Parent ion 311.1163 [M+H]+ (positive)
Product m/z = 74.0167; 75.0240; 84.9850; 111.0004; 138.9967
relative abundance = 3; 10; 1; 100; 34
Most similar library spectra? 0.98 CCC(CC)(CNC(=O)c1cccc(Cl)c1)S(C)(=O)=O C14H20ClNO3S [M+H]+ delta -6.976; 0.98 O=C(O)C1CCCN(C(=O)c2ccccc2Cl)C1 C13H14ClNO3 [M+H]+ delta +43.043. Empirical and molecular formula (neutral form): C15H19ClN2O3. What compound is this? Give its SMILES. O=C(O)CCCN1CCN(C(=O)c2cccc(Cl)c2)CC1. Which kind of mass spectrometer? Bruker timsTOF Pro 2. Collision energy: 60 eV. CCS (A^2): 176.9.
